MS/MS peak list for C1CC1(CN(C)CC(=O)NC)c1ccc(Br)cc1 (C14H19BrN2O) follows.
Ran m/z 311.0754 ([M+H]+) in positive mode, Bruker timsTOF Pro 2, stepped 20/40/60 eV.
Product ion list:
Ion m/z	102.047	103.087	129.070	130.078	180.965	208.996
height	0.74	0.44	0.78	1.00	0.55	0.45
label	-	C4H11N2O+	C10H9+	C10H10+	C8H6Br+	C10H10Br+
